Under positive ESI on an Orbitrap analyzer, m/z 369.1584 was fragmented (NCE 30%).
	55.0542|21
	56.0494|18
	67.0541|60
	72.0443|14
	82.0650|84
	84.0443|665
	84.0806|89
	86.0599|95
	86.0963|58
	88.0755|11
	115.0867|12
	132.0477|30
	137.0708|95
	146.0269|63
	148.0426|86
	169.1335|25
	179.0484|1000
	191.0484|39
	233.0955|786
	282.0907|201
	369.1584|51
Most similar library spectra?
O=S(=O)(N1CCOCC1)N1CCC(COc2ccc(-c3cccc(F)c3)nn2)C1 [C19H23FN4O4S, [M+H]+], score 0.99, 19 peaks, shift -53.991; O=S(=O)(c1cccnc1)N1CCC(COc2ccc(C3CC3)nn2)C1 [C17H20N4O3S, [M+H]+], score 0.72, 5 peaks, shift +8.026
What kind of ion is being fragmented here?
[M+H]+
Neutral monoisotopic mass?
368.1518
Formula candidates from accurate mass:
C16H24N4O4S (-1.9 ppm), C21H24ClF3 (-2.0 ppm), C15H22FN6O2P (-4.0 ppm), C16H22ClFN6O (-4.5 ppm); 37 CHNOPSFCl formulas within 5 ppm
Neutral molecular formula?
C16H24N4O4S
Identify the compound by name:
4-[(3-{[(6-cyclopropylpyridazin-3-yl)oxy]methyl}pyrrolidin-1-yl)sulfonyl]morpholine
Structure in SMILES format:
n1nc(C2CC2)ccc1OCC1CCN(S(=O)(=O)N2CCOCC2)C1
